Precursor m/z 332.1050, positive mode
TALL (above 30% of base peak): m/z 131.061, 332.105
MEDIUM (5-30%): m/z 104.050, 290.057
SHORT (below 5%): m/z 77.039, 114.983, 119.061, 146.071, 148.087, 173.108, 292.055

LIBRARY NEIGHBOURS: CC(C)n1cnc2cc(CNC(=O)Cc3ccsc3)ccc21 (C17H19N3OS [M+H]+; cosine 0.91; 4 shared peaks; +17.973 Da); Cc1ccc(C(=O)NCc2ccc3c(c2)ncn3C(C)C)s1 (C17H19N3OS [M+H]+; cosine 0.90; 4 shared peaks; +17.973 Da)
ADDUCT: [M+H]+
NEUTRAL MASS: 331.0966
CANDIDATE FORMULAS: C16H20ClF2NS (+1.3 ppm), C14H16F3N3OS (+3.3 ppm), C19H13N3O3 (+6.1 ppm); 70 CHNOPSFCl formulas within 10 ppm
FORMULA: C14H16F3N3OS
SMILES: CC(C)n1c(CNC(=O)CSC(F)(F)F)nc2ccccc21
INSTRUMENT: Bruker timsTOF Pro 2
COLLISION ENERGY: stepped 20/40/60 eV
CCS: 169.1
